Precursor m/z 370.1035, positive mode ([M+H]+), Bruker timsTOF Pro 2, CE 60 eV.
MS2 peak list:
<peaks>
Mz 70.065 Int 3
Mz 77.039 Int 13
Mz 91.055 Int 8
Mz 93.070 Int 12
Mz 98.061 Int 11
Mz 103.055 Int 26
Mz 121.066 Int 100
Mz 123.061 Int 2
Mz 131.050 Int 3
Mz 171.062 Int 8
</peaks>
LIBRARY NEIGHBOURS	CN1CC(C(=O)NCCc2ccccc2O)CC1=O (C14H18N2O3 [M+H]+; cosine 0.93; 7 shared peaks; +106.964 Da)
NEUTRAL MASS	369.0959
FORMULA	C16H17F2N3O3S
FRAGMENTS	171.062 C9H9F2O+, 98.061 C5H8NO+, 91.055 C7H7+, 77.039 C6H5+, 70.065 C4H8N+
DIAGNOSTIC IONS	91.055 = benzyl/tropylium; 77.039 = phenyl; 70.065 = pyrrolinium (proline/pyrrolidine immonium)
RDBE	9
GROUPS	lactam, thioether, benzene ring
SMILES	CC(Sc1nnc(CN2CCCC2=O)o1)c1ccc(OC(F)F)cc1
